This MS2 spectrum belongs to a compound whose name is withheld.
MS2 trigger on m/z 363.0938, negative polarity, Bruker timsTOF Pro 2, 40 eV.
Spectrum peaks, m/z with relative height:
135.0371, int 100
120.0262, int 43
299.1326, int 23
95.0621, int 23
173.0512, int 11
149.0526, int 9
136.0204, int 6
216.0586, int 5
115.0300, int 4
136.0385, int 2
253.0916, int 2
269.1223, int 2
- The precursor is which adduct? [M-H]-
- Molecular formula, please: C16H17FN4O3S
- Please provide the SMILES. S(=O)(=O)(NC1CCOC1c1cnn(CC)c1)c1cccc(F)c1C#N
